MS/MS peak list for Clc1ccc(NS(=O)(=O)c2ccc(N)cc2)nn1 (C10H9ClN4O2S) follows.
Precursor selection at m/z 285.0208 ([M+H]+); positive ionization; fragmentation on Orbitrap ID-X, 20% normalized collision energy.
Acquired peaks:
91.054 = 4%; 92.050 = 8% = C6H6N+; 92.058 = 3%; 108.044 = 11%; 156.011 = 100% = C6H6NO2S+; 285.021 = 8% = C10H10ClN4O2S+
